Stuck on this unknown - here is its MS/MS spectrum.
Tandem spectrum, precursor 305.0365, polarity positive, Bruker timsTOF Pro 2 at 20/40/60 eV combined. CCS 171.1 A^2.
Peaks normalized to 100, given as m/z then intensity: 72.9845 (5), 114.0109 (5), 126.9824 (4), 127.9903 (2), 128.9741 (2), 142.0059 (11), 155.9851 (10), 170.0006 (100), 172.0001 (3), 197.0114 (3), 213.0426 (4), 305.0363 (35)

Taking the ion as [M+H]+, the neutral mass is 305.0365 - 1.0073 = 304.0292 Da.
formula_candidates=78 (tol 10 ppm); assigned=C11H13ClN2O4S; error=+2.5 ppm; rdbe=6
Fragment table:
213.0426 C9H10ClN2O2+, loss of C2H4O2S
170.0006 C7H5ClNO2+, loss of C4H9NO2S
155.9851 C6H3ClNO2+, loss of C5H11NO2S
142.0059 C6H5ClNO+, loss of C5H9NO3S
114.0109 C5H5ClN+, loss of C6H9NO4S
Bond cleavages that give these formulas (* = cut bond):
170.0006 *C(=O)c1cnc(OC)c(Cl)c1
155.9851 *Oc1ncc(C(*)=O)cc1Cl
142.0059 *c1cnc(OC)c(Cl)c1
114.0109 *c1cnc(*)c(Cl)c1
We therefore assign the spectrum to COc1ncc(C(=O)NC2CCS(=O)(=O)C2)cc1Cl, a compound of formula C11H13ClN2O4S.
Positional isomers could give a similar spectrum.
